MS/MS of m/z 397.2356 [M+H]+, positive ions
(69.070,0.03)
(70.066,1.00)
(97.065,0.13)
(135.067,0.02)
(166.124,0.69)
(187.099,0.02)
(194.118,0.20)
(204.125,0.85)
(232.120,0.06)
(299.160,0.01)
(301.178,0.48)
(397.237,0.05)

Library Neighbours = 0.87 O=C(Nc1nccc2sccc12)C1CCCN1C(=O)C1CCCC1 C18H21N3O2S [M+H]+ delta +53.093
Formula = C21H28N6O2
Fragments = 301.178 C15H21N6O+; 204.125 C10H14N5+; 194.118 C11H16NO2+; 166.124 C10H16NO+; 70.066 C4H8N+
Diagnostic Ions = 70.066 = pyrrolinium (proline/pyrrolidine immonium)
Smiles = O=C(C1CCCN1C(=O)C1CCCC1)N1CCC(Nc2ccc3nccn3n2)C1
Name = 1-(1-cyclopentanecarbonylpyrrolidine-2-carbonyl)-N-{imidazo[1,2-b]pyridazin-6-yl}pyrrolidin-3-amine
Instrument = Bruker timsTOF Pro 2
Collision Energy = 40 eV
Ccs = 198.3
